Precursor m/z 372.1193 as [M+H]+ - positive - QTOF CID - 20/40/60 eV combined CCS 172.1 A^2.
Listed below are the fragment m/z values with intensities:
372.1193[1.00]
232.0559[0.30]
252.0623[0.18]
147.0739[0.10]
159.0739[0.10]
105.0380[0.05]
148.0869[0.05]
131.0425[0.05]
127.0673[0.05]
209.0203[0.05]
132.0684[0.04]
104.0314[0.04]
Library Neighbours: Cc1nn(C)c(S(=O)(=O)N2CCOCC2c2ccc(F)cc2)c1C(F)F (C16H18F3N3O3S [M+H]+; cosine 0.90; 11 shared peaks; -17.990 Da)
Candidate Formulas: C16H19F2N3O3S (+1.4 ppm), C11H23ClFN7S2 (-2.3 ppm), C20H22NO2PS (+3.1 ppm), C14H13N9O4 (+8.0 ppm), C15H18F5NO4 (-9.6 ppm); 112 CHNOPSFCl formulas within 10 ppm
Formula: C16H19F2N3O3S
Name: 4-{[4-(difluoromethyl)-1,3-dimethyl-1H-pyrazol-5-yl]sulfonyl}-3-phenylmorpholine
Smiles: O1CCN(S(=O)(=O)c2c(C(F)F)c(C)nn2C)C(c2ccccc2)C1
